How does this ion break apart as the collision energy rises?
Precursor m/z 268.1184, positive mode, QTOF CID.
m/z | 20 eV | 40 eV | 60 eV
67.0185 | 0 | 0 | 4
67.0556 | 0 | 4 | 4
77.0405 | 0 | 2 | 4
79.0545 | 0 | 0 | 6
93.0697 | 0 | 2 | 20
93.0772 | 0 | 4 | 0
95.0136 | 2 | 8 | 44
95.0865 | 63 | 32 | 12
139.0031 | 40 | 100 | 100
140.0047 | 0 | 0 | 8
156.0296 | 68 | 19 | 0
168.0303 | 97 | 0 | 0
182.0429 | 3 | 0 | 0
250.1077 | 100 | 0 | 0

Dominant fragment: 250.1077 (C13H16NO4+) at low energy, 139.0031 (C6H3O4+) at high energy.
What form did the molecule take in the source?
[M+H]+
Write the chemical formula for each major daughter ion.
250.1077 C13H16NO4+; 168.0303 C7H6NO4+; 156.0296 C6H6NO4+; 139.0031 C6H3O4+; 95.0865 C7H11+; 95.0136 C5H3O2+; 93.0697 C7H9+
So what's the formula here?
C13H17NO5
Structural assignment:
C1CCCC(CNC(=O)c2ccc(C(=O)O)o2)C1O
